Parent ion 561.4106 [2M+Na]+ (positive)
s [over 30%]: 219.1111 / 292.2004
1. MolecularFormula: C14H27N3O2
2. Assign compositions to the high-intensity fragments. 292.2004 C14H27N3NaO2+; 219.1111 C10H16N2NaO2+
3. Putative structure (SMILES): CCN(CC)C(=O)NCCC(=O)NC1CCCCC1
4. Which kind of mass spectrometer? Bruker timsTOF Pro 2
5. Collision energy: 60 eV
6. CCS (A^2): 240.2
